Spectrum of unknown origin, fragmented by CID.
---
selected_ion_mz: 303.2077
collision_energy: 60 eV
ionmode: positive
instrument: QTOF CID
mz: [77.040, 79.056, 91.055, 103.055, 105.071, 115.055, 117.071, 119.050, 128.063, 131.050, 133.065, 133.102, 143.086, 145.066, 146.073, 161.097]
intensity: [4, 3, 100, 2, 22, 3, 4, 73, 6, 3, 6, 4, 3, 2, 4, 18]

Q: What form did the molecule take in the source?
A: [M+H]+
Q: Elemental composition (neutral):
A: C18H26N2O2
Q: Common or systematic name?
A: 1-[(2,2-dimethyl-2,3-dihydro-1-benzofuran-7-yl)methyl]-N-methylpiperidine-4-carboxamide
Q: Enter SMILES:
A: O1c2c(CN3CCC(C(=O)NC)CC3)cccc2CC1(C)C
